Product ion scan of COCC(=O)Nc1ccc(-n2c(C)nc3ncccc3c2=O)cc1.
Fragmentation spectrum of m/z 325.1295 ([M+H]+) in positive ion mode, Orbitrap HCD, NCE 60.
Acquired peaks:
+++ (> 30 %): [145.0756, 205.0969, 265.1082]
++ (5–30 %): [104.0490, 121.0392, 132.0440, 252.1003, 263.0926, 325.1295]
+ (≤ 5 %): [45.0333, 134.0598, 143.0600, 149.0469, 159.0548, 164.0704, 196.0626, 293.1034]
